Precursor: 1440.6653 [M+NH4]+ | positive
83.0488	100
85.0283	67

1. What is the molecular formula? C66H102O33
2. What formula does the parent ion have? C66H106NO33+
3. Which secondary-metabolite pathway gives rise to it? Terpenoids / Triterpenoids / Oleanane triterpenoids
4. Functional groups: carboxylic acid, ester, aldehyde, alcohol, glycoside
5. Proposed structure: C1C2C3=CCC4C5(C)CCC(OC6OC(C(=O)O)C(O)C(O)C6OC6OC(CO)C(O)C(O)C6O)C(C)(C=O)C5CCC4(C)C3(C)CC(O)C2(C(=O)OC2OC(C)C(OC(C)=O)C(OC3OC(CO)C(O)C3O)C2OC2OC(C)C(OC3OCC(O)C(O)C3O)C(O)C2O)CCC1(C)C
6. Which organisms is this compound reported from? Gypsophila vaccaria
7. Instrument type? Orbitrap ID-X
8. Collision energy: NCE 60
